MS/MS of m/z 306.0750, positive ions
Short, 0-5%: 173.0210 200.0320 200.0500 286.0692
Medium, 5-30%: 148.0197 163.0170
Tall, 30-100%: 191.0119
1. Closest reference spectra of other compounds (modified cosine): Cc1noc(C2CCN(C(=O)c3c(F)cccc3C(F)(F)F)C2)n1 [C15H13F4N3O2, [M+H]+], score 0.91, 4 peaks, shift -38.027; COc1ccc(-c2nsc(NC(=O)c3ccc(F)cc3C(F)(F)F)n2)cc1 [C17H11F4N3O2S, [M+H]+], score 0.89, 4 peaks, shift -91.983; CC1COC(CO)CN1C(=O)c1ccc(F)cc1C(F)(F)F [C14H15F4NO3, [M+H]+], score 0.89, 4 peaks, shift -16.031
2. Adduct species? [M+H]+
3. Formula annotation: C13H11F4NO3
4. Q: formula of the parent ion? C13H12F4NO3+
5. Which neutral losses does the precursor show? FH (hydrogen fluoride) to 286.0692
6. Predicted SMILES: O=C(O)C1CCN(C(=O)c2ccc(F)cc2C(F)(F)F)C1
7. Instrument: Bruker timsTOF Pro 2
8. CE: 40 eV
9. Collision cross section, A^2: 156.1
